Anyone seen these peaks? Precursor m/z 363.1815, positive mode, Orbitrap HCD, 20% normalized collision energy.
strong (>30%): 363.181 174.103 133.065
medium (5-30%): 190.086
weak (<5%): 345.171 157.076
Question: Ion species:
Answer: [M+H]+
Question: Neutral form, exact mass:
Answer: 362.1743
Question: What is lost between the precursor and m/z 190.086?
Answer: C10H11N3
Question: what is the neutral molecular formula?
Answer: C21H22N4O2
Question: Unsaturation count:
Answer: 13
Question: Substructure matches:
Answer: amide, benzene ring, imidazole
Question: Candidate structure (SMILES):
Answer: Cc1cc(C)cc(C(=O)NCC(=O)NCc2ccccc2-n2ccnc2)c1
